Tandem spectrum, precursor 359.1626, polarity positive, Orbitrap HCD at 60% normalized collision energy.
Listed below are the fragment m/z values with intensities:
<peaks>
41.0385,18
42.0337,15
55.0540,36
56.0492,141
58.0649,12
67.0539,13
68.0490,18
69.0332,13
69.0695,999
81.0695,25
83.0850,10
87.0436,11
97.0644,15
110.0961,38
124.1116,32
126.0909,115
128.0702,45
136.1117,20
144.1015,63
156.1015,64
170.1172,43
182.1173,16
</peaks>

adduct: [M+H]+
candidate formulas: C18H27ClO5 (+1.7 ppm), C16H26N2O5S (-2.6 ppm), C12H22N8O3S (+4.9 ppm); 39 CHNOPSFCl formulas within 5 ppm
formula: C16H26N2O5S
fragments: 144.1015 C7H14NO2+; 128.0702 C6H10NO2+; 126.0909 C7H12NO+; 69.0695 C5H9+; 56.0492 C3H6N+
rdbe: 5
smiles: CCC1C(C(=O)O)CCN1S(=O)(=O)C1CN(C(=O)C2CCCC2)C1
